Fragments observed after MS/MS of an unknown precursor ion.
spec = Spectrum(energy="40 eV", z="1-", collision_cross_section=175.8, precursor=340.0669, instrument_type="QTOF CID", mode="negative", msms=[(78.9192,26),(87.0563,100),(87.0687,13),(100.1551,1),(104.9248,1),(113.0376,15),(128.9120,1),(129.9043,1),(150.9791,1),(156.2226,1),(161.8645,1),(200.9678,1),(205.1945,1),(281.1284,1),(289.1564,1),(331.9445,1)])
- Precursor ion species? [M-H]-
- Anyone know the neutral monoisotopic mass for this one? 341.0739
- What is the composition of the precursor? C14H19BrN3O2-
- Base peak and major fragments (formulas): 113.0376 C4H5N2O2-, 87.0563 C3H7N2O-, 78.9192 Br-
- Give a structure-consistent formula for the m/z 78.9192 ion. Br-
- Which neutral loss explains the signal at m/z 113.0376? C10H14BrN
- Which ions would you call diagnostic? 78.9192 = bromide
- Suggest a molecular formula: C14H20BrN3O2
- Anyone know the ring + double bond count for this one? 6
- Which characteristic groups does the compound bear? amide; urea; benzene ring; aryl bromide
- Which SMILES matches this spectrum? CNC(=O)CNC(=O)NCC(C)(C)c1cccc(Br)c1
